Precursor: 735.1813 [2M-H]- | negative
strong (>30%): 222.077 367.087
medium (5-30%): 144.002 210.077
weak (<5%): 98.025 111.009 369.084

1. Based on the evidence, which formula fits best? C17H18ClFN2O4
2. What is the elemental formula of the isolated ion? C34H35Cl2F2N4O8-
3. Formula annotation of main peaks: 367.087 C17H17ClFN2O4-, 222.077 C11H12NO4-, 210.077 C10H12NO4-
4. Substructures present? carboxylic acid; amide; lactam; benzene ring; aryl fluoride; aryl chloride
5. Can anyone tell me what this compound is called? 2-{3-[1-(4-chloro-3-fluorophenyl)-5-oxopyrrolidine-3-amido]cyclobutyl}acetic acid
6. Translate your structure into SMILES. C1C(=O)N(c2ccc(Cl)c(F)c2)CC1C(=O)NC1CC(CC(=O)O)C1
7. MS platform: Bruker timsTOF Pro 2
8. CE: 40 eV
9. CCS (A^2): 270.9
